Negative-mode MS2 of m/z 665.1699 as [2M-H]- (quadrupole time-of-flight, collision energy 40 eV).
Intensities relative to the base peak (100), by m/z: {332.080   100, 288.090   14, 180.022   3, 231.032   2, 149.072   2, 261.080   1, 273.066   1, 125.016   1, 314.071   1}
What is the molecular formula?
C16H16ClN3O3
Ion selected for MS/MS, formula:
C32H31Cl2N6O6-
Sum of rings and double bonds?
10
What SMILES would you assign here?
C(=O)(c1cnn(C2CC2)c1)N(CC(=O)O)Cc1ccc(Cl)cc1
